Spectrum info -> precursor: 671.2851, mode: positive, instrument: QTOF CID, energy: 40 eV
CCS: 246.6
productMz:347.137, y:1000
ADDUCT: [2M+Na]+
FORMULA: C19H20N2O3
PRECURSOR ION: C38H40N4NaO6+
